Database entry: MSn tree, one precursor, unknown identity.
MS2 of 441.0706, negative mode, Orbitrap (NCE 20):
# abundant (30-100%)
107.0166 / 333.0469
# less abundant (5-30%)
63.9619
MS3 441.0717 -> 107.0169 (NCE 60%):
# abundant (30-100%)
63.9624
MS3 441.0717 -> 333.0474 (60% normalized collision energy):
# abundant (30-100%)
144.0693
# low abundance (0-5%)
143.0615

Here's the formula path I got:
C19H22ClN2O4S2- -(C16H15ClN2O2S)-> C3H7O2S-
C19H22ClN2O4S2- -(C3H8O2S)-> C16H14ClN2O2S-
Name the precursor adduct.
[M-H]-
Neutral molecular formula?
C19H23ClN2O4S2
Structural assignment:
N(c1ccc2c(c1)CCCN2S(=O)(=O)CCC)S(=O)(=O)Cc1ccccc1Cl
